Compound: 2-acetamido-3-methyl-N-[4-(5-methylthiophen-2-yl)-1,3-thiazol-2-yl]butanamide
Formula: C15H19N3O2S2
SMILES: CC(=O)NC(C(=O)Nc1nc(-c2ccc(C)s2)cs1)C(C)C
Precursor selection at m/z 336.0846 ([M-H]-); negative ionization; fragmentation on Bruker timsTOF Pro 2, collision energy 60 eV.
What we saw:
193.9975 (100), 192.9880 (19), 188.0288 (22), 163.0333 (17), 161.0174 (24), 152.9840 (21), 140.0823 (21), 70.9831 (17)
CCS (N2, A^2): 186.4
